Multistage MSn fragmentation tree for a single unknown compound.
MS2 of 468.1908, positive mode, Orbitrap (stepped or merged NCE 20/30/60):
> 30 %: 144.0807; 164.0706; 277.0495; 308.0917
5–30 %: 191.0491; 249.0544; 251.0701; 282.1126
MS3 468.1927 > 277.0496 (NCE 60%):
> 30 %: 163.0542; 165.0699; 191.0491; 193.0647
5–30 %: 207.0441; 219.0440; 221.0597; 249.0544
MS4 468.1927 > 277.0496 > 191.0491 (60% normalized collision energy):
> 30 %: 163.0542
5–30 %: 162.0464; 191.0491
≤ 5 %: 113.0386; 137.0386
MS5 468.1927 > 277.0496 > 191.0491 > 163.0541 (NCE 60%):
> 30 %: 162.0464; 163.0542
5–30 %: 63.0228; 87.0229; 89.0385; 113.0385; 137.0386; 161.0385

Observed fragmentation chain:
C28H26N3O4+ -(C11H17N3)-> C17H9O4+
{"adduct": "[M+H]+", "formula": "C28H25N3O4", "smiles": "CN1C(=O)c2ccccc2C(C(=O)NCCc2c[nH]c3ccccc23)C1c1ccc2c(c1)OCO2"}
